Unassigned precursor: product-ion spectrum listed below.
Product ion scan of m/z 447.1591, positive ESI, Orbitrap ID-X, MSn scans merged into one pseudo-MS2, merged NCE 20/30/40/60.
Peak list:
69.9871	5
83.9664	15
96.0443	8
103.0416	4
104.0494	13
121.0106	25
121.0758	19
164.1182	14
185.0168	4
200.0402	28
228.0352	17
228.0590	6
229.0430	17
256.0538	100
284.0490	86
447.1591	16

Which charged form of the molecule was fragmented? [M+H]+. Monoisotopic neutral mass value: 446.1525. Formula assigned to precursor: C23H23N6O2S+. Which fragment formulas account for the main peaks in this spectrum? 284.0490 C14H10N3O2S+, 256.0538 C13H10N3OS+, 228.0590 C12H10N3S+, 164.1182 C9H14N3+, 121.0758 C7H9N2+, 104.0494 C7H6N+, 103.0416 C7H5N+, 96.0443 C5H6NO+. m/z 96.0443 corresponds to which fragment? C5H6NO+. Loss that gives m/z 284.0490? C9H13N3. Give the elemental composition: C23H22N6O2S. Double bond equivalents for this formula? 16. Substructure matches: amide, benzene ring, pyridine, piperazine, thiazole. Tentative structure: Cc1nn(CC(=O)N2CCN(c3ccccn3)CC2)c(=O)c2nc(-c3ccccc3)sc12. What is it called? 7-METHYL-5-{2-OXO-2-[4-(PYRIDIN-2-YL)PIPERAZIN-1-YL]ETHYL}-2-PHENYL-4H,5H-[1,3]THIAZOLO[4,5-D]PYRIDAZIN-4-ONE.
